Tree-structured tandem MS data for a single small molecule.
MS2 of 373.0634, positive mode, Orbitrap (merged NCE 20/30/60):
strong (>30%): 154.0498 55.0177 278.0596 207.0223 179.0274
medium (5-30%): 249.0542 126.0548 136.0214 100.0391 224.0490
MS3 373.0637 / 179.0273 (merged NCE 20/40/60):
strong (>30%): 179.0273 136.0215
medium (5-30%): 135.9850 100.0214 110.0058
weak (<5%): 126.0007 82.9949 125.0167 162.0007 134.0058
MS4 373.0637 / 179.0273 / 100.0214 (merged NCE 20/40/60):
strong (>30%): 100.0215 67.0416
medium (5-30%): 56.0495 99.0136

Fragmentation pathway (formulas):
C13H17N4O5S2+, minus C5H10N2O4S gives C8H7N2OS+
By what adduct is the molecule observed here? [M+H]+. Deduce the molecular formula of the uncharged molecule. C13H16N4O5S2. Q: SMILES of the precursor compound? CS(=O)(=O)NC(=O)CCNC(=O)CCc1nc(-c2ccsc2)no1.
